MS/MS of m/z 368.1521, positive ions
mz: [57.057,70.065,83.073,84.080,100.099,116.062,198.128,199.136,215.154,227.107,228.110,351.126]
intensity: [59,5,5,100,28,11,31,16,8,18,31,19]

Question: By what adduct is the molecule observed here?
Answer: [M+H]+
Question: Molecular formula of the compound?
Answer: C21H22ClN3O
Question: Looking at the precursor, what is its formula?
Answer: C21H23ClN3O+
Question: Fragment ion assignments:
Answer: 351.126 C21H20ClN2O+, 215.154 C14H19N2+, 199.136 C14H17N+, 198.128 C14H16N+, 116.062 C9H8+, 100.099 C5H12N2+, 84.080 C5H10N+, 57.057 C3H7N+
Question: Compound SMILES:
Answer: N#Cc1ccc(OC2c3ccccc3CC2N2CCCC(N)C2)c(Cl)c1
Question: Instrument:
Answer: Orbitrap ID-X
Question: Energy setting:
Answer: NCE 30
